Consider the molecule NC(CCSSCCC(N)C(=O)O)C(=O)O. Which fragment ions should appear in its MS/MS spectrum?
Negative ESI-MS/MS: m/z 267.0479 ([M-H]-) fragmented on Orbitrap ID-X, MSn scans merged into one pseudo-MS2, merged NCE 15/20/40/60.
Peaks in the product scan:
267.0467 | 27 C8H15N2O4S2-
165.9997 | 3 C4H8NO2S2-
149.0088 | 6 C5H9OS2-
134.0277 | 51 C4H8NO2S-
132.0120 | 100 C4H6NO2S-
114.9856 | 31 C4H3O2S-
88.0225 | 67 C3H6NS-
87.0086 | 4
72.9929 | 3
72.0088 | 48 C2H2NO2-
70.9958 | 30 C3H3S-
42.0347 | 6 C2H4N-
